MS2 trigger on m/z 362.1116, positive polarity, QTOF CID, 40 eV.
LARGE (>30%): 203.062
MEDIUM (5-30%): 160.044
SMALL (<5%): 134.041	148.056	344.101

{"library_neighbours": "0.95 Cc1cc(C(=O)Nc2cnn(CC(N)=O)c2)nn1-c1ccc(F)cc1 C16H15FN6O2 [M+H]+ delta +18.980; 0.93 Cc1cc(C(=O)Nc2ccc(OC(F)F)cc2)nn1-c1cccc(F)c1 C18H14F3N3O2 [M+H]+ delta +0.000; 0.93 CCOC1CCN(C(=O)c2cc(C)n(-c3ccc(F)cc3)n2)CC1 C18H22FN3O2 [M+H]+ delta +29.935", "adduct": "[M+H]+", "formula": "C18H14F3N3O2", "smiles": "Cc1cc(C(=O)Nc2ccc(OC(F)F)cc2)nn1-c1ccc(F)cc1"}
